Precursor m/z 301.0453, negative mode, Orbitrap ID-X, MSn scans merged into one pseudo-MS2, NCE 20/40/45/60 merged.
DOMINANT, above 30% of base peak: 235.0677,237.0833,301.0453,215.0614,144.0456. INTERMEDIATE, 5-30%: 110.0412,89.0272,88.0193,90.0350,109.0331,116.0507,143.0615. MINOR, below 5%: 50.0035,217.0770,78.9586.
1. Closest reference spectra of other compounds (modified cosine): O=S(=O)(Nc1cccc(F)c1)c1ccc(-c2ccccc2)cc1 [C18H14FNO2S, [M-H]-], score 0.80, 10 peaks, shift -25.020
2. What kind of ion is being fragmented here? [M-H]-
3. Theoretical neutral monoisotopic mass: 302.0525
4. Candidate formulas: C15H11FN2O2S (+0.2 ppm), C8H11FN8S2 (-2.1 ppm), C9H14Cl2F2N4O (+4.3 ppm); 31 CHNOPSFCl formulas within 5 ppm
5. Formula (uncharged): C15H11FN2O2S
6. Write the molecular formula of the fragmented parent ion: C15H10FN2O2S-
7. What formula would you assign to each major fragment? 110.0412 C6H5FN-, 90.0350 C6H4N-, 89.0272 C6H3N-, 88.0193 C6H2N-
8. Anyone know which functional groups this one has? aniline nitrogen; sulfonamide; benzene ring; pyridine; aryl fluoride
9. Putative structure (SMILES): O=S(=O)(Nc1cccc(F)c1)c1ccc2ncccc2c1
